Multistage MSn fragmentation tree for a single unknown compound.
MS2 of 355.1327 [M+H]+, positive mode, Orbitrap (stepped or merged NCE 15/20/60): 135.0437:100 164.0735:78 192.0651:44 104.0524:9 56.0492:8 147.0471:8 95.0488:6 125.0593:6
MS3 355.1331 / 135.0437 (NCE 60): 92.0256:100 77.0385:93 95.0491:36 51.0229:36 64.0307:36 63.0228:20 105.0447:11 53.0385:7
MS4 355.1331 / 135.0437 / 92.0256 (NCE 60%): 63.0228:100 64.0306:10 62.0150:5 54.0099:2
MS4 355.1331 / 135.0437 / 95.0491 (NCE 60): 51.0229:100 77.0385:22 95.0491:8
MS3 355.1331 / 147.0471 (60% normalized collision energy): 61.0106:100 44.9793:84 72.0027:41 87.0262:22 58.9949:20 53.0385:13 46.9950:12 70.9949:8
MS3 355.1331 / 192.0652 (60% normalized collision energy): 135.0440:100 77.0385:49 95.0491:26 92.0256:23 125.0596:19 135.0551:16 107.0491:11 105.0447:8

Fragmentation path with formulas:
C16H23N2O5S+, minus C8H16N2O3S gives C8H7O2+, minus C2H3O gives C6H4O+
C16H23N2O5S+, minus C8H16N2O3S gives C8H7O2+, minus C2O gives C6H7O+
C16H23N2O5S+, minus C10H12N2O3 gives C6H11O2S+
C16H23N2O5S+, minus C6H13NO2S gives C10H10NO3+
Formula:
C16H22N2O5S
What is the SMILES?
COC(=O)C(CCSC)NC(=O)CNC(=O)c1ccc(OC)cc1
